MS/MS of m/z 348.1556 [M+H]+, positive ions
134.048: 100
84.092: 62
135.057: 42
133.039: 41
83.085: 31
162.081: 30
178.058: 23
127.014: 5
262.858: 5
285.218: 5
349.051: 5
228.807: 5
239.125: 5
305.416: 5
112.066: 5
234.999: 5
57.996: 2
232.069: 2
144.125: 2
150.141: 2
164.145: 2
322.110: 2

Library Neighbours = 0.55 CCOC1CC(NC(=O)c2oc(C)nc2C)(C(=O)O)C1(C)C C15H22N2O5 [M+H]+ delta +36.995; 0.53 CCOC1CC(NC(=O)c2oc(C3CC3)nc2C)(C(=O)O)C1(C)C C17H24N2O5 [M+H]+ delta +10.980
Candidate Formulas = C17H21N3O5 (+0.6 ppm), C13H17N9O3 (+8.3 ppm), C11H19F2N9S (+8.9 ppm); 61 CHNOPSFCl formulas within 10 ppm
Formula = C17H21N3O5
Precursor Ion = C17H22N3O5+
Fragments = 162.081 C9H10N2O+, 135.057 C7H7N2O+, 134.048 C7H6N2O+, 133.039 C7H5N2O+, 83.085 C6H11+
Rdbe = 9
Smiles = CCn1c(=O)[nH]c2ccc(C(=O)NC3(CC(=O)O)CCOCC3)cc21
Instrument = Bruker timsTOF Pro 2
Collision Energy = 60 eV
Ccs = 261.1
